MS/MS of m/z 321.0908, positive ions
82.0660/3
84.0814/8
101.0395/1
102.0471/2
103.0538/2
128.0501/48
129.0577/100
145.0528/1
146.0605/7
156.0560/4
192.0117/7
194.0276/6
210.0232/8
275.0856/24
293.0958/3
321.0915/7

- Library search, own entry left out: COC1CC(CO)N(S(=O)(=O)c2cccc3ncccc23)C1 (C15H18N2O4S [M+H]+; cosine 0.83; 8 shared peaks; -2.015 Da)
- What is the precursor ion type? [M+H]+
- Formulas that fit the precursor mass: C14H14FN4O2P (-1.0 ppm), C15H16N2O4S (+1.4 ppm), C18H15F3S (-3.5 ppm), C10H23Cl2N2O3P (+3.7 ppm), C17H17ClO4 (+6.2 ppm); 78 CHNOPSFCl formulas within 10 ppm
- Formula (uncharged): C15H16N2O4S
- What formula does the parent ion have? C15H17N2O4S+
- Can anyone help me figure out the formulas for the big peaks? 275.0856 C14H15N2O2S+, 194.0276 C9H8NO2S+, 192.0117 C9H6NO2S+, 129.0577 C9H7N+, 128.0501 C9H6N+, 84.0814 C5H10N+, 82.0660 C5H8N+
- Molecular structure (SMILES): O=C(O)C1CCCCN1S(=O)(=O)c1cccc2ccncc12
- Which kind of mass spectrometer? Bruker timsTOF Pro 2
- Which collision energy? 40 eV
- CCS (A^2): 168.7
